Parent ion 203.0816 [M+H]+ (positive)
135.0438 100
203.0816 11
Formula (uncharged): C11H10N2O2. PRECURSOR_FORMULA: C11H11N2O2+. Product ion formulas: 135.0438 C8H7O2+. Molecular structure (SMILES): n1cccn1Cc1cccc(C(=O)O)c1. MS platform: Orbitrap ID-X. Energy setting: NCE 20.
